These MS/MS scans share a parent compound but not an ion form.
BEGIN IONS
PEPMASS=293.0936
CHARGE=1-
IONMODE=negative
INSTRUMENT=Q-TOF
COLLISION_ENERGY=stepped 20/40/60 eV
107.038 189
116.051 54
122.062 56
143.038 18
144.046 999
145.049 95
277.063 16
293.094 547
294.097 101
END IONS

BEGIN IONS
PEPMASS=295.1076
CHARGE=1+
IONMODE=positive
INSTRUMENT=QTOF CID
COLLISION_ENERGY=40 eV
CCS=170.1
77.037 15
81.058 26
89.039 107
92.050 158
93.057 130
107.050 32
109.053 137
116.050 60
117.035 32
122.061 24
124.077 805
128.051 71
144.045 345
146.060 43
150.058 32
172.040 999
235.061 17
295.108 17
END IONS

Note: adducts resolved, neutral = 294.1009 from 293.0936 as [M-H]-, 294.1003 from 295.1076 as [M+H]+.
From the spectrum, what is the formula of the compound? C17H14N2O3. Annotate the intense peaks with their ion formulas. from the [M+H]+ precursor, 172.040 C10H6NO2+, 144.045 C9H6NO+, 124.077 C7H10NO+, 109.053 C6H7NO+, 92.050 C6H6N+. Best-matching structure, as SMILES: COc1cccc(NC(=O)c2c[nH]c(=O)c3ccccc23)c1.
